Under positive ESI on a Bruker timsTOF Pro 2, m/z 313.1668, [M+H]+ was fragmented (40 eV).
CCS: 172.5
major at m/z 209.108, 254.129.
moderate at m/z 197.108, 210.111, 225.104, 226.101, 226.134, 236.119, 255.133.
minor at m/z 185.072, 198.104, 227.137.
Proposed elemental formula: C17H20N4O2. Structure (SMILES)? CC(=O)N1CCCC(c2nn(-c3ccccc3)cc2C(N)=O)C1.
